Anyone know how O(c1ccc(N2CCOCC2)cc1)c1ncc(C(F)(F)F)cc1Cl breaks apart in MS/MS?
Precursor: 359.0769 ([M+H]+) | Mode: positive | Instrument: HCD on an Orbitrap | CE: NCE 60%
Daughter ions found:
89.038	16	C7H5+
91.054	25
105.057	52	C7H7N+
116.049	20	C8H6N+
117.057	43	C8H7N+
118.065	80	C8H8N+
119.072	34	C8H9N+
132.080	100	C9H10N+
134.060	27	C8H8NO+
163.099	15	C10H13NO+
315.050	12	C14H11ClF3N2O+
